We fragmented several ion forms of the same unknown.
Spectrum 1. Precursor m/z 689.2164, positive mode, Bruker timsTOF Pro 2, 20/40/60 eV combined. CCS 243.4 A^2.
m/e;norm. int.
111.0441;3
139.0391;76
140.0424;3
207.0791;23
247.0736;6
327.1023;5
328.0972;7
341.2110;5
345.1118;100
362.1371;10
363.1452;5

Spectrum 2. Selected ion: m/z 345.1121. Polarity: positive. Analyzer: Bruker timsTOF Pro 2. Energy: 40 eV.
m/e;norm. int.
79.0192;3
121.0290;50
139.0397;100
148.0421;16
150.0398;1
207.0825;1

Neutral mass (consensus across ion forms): 344.1046 from 689.2164 as [2M+H]+, 344.1048 from 345.1121 as [M+H]+
Molecular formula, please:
C14H20N2O6S
Exercise: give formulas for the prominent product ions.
from the [2M+H]+ precursor, 345.1118 C14H21N2O6S+, 207.0791 C7H15N2O3S+, 139.0391 C7H7O3+, 111.0441 C6H7O2+
Which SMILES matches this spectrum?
Cc1oc(CN(C)C(=O)C2CCCN2S(C)(=O)=O)cc1C(=O)O
What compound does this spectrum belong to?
5-{[1-(1-methanesulfonylpyrrolidin-2-yl)-N-methylformamido]methyl}-2-methylfuran-3-carboxylic acid
